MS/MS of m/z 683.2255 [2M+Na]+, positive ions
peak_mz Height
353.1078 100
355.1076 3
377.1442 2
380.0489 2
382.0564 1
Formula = C15H17F3N2O3
Instrument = Bruker timsTOF Pro 2
Collision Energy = 20 eV
Ccs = 250.7
